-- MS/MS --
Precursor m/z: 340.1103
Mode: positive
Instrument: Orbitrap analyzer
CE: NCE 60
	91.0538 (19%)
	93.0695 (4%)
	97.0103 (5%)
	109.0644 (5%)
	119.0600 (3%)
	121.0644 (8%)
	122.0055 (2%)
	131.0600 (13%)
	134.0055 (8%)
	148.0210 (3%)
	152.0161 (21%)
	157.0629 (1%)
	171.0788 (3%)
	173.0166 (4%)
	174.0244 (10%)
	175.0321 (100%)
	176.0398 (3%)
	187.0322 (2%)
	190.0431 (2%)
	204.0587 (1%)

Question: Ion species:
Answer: [M+H]+
Question: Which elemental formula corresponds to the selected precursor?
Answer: C18H18N3O2S+
Question: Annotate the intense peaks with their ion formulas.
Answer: 175.0321 C9H7N2S+, 174.0244 C9H6N2S+, 121.0644 C8H9O+, 109.0644 C7H9O+, 91.0538 C7H7+
Question: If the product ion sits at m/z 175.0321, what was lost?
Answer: C9H11NO2
Question: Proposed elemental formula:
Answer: C18H17N3O2S
Question: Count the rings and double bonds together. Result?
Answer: 12
Question: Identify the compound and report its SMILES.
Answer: Cc1ccccc1OCC(=O)NCc1nccnc1-c1ccsc1
